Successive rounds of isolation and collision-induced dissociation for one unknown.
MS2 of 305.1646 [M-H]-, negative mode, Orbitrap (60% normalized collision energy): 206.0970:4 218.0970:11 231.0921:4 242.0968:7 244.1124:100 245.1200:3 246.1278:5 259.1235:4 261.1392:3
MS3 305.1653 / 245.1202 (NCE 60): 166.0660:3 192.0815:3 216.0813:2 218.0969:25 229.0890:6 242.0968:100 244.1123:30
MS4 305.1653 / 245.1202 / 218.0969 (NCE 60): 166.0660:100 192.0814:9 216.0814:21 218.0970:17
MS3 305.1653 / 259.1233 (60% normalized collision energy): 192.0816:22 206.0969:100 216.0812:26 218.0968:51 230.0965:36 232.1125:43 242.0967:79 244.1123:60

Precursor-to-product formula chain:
C20H21N2O-, minus C2H6NO gives C18H15N-, minus C2H3 gives C16H12N-
C20H21N2O-, minus C2H6O gives C18H15N2-
formula	C20H22N2O
class	Carbazoles
name	CASIN
smiles	OCCNC1CCCc2c1[nH]c1ccc(-c3ccccc3)cc21
